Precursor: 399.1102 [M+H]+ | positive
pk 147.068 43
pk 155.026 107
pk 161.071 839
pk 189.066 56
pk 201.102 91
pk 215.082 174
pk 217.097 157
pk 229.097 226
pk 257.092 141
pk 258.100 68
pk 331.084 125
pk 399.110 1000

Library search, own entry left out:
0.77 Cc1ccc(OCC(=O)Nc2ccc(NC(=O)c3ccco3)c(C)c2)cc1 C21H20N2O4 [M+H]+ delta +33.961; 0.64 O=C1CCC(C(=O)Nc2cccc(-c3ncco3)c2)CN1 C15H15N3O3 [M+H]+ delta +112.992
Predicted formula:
C21H19ClN2O4
Give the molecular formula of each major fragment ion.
257.092 C14H13N2O3+, 229.097 C13H13N2O2+, 217.097 C12H13N2O2+, 215.082 C12H11N2O2+, 161.071 C9H9N2O+
Top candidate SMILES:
Cc1ccc(NC(=O)c2ccco2)cc1NC(=O)COc1ccc(Cl)cc1C
Can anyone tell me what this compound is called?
N-(3-{[(4-chloro-2-methylphenoxy)acetyl]amino}-4-methylphenyl)-2-furamide
Instrument:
Orbitrap ID-X
Which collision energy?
NCE 20
